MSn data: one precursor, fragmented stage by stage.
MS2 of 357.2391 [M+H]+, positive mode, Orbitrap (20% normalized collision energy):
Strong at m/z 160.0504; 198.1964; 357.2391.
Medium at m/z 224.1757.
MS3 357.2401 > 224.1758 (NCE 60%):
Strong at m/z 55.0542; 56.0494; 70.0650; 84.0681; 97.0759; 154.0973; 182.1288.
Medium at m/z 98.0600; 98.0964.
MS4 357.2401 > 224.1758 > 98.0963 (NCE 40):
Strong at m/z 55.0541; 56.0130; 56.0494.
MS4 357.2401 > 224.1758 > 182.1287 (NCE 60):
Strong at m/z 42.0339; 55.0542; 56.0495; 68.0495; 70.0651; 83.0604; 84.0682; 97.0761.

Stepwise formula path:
C19H29N6O+ -(C7H7N3)-> C12H22N3O+ -(C6H10N2O)-> C6H12N+
C19H29N6O+ -(C7H7N3)-> C12H22N3O+ -(C3H6)-> C9H16N3O+
formula: C19H28N6O
smiles: CC(C)N1CCN(C2CCN(C(=O)Nc3cnn4ccccc34)C2)CC1
